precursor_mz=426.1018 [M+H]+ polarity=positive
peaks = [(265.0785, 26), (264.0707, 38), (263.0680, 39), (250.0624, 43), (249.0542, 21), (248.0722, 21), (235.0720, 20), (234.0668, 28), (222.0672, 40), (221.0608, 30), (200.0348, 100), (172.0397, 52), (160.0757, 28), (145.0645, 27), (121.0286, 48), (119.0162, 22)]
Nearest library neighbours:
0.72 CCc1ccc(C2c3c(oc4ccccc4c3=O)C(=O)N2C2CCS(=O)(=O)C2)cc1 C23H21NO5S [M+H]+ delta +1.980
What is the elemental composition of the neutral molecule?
C22H19NO6S
Precursor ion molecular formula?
C22H20NO6S+
Total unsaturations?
14
Functional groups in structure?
lactam; sulfone; methoxy; benzene ring
Which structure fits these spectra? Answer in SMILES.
c12c(oc3ccccc3c1=O)C(=O)N(C1CCS(=O)(=O)C1)C2c1cccc(OC)c1
Record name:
2-(1,1-dioxo-1lambda6-thiolan-3-yl)-1-(3-methoxyphenyl)-1H,2H,3H,9H-chromeno[2,3-c]pyrrole-3,9-dione
Instrument:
Bruker timsTOF Pro 2
Collision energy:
60 eV
Collision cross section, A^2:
197.4
